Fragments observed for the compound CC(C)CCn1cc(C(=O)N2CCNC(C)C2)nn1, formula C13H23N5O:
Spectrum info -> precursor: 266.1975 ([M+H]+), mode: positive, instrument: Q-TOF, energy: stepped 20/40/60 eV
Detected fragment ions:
strong (>30%): 140.1073 151.0865 [C8H11N2O+] 266.1975 [C13H24N5O+]
medium (5-30%): 68.0495 [C4H6N+] 70.0289 [C3H4NO+] 80.0496 [C5H6N+] 82.0649 [C5H8N+] 84.0442 [C4H6NO+] 84.0807 [C5H10N+] 98.0605 [C5H8NO+] 99.0914 [C5H11N2+] 122.0967 123.0916 [C7H11N2+] 127.0867 [C6H11N2O+] 138.1279 153.1038 209.1409 [C10H17N4O+]
weak (<5%): 106.0654
